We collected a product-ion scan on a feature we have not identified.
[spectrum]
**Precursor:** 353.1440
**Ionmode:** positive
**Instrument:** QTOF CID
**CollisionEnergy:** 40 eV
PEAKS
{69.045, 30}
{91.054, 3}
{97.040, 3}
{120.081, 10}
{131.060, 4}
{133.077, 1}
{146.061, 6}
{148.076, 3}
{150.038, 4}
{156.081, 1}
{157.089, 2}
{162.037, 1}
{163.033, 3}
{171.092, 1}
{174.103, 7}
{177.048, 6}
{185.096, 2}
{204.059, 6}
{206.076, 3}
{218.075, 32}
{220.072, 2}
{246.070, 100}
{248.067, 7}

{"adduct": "[M+H]+", "neutral_mass": "352.1358", "precursor_ion": "C19H21N4OS+", "fragments": "246.070 C12H12N3OS+, 218.075 C11H12N3S+, 204.059 C10H10N3S+, 174.103 C10H12N3+, 120.081 C8H10N+", "formula": "C19H20N4OS", "rdbe": "12", "groups": "amide; thioether; benzene ring", "smiles": "Cc1cccc(-n2c(C)nnc2SCC(=O)N(C)c2ccccc2)c1", "name": "N-methyl-2-{[5-methyl-4-(3-methylphenyl)-4H-1,2,4-triazol-3-yl]sulfanyl}-N-phenylacetamide"}
